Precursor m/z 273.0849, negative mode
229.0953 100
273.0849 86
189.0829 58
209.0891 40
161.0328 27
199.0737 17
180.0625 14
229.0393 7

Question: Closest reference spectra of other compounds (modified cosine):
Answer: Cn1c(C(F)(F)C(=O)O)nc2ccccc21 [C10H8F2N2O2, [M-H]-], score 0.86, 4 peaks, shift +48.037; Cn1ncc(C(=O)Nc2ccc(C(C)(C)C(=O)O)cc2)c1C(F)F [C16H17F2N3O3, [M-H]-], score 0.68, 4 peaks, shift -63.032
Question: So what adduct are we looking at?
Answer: [M-H]-
Question: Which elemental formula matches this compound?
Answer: C12H13F3N2O2
Question: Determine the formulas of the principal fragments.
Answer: 229.0953 C11H12F3N2-, 209.0891 C11H11F2N2-, 189.0829 C11H10FN2-, 180.0625 C10H8F2N-, 161.0328 C6H4F3N2-
Question: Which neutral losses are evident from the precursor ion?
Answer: CO2 (carbon dioxide) to 229.0953
Question: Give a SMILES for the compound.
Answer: O=C(O)C1CCN(c2ccc(C(F)(F)F)cn2)CC1
Question: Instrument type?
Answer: Orbitrap ID-X
Question: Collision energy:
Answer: NCE 30%
